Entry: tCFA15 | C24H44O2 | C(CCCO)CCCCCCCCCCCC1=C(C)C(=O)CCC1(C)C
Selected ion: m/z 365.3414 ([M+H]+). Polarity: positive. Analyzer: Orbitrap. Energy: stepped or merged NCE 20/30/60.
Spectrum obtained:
ProductMz | norm. int.
----- | -----
43.018 | 11
55.054 | 21
57.070 | 4
67.054 | 10
69.070 | 11
81.070 | 10
83.085 | 5
93.070 | 9
95.085 | 12
97.065 | 10
97.101 | 4
109.101 | 11
111.080 | 100
123.080 | 11
123.117 | 4
137.096 | 21
138.104 | 8
139.112 | 7
347.331 | 42
365.342 | 25
